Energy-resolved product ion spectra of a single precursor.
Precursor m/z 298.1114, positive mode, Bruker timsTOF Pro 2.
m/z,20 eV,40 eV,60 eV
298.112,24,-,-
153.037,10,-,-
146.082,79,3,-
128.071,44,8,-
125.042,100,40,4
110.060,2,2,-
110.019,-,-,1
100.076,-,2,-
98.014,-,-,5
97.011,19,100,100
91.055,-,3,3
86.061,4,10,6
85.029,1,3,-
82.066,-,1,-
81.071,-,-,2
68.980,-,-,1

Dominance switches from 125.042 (C7H9S+) to 97.011 (C5H5S+) across the collision energy range.
Precursor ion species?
[M+H]+
Write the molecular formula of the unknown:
C14H19NO4S
Putative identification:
2-{4-[2-methyl-3-(thiophen-2-yl)propanoyl]morpholin-2-yl}acetic acid
Which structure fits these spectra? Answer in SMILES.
CC(Cc1cccs1)C(=O)N1CCOC(CC(=O)O)C1
